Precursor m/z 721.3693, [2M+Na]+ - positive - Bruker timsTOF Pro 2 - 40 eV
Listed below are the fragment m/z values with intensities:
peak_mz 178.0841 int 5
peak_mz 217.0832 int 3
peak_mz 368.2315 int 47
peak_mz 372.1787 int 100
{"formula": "C19H27NO5", "fragments": "372.1787 C19H27NNaO5+, 178.0841 C8H13NNaO2+", "rdbe": "7", "smiles": "Cc1cc(C)c(OCC(=O)N(CCC(=O)O)C2CCOCC2)c(C)c1", "name": "3-[N-(oxan-4-yl)-2-(2,4,6-trimethylphenoxy)acetamido]propanoic acid"}
